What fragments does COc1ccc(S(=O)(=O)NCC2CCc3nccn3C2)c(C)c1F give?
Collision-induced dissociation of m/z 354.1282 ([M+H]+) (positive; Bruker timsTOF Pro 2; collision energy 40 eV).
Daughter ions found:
strong (>30%): 121.0768 122.0828 354.1285 [C16H21FN3O3S+]
medium (5-30%): 82.0537 [C4H6N2+] 95.0615 96.0689 [C5H8N2+] 139.0565 150.1034 151.1108 155.0511 203.0178 [C8H8FO3S+]
